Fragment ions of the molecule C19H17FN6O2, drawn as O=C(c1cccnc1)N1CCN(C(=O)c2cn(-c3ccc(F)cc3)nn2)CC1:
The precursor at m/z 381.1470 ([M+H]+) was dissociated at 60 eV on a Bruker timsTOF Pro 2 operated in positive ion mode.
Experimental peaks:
+++ [> 30 %]: 164.0509 / 162.0351 / 134.0404 / 122.0404 / 109.0452 [C7H6F+] / 106.0291 [C6H4NO+] / 95.0295 [C6H4F+] / 78.0342 [C5H4N+]
++ [5–30 %]: 146.0407 / 136.0559 / 135.0495 / 116.0500 / 115.0546 / 108.0424 / 107.0296 / 83.0297
Ion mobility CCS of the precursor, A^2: 193.7
